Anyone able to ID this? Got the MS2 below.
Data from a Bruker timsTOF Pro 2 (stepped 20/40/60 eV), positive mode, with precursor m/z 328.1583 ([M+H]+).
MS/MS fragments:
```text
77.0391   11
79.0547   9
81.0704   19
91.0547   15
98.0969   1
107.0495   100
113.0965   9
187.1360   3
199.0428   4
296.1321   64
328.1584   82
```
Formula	C16H25NO4S
Smiles	N(Cc1ccc(S(=O)(=O)CCO)cc1)C1CCCCC1OC
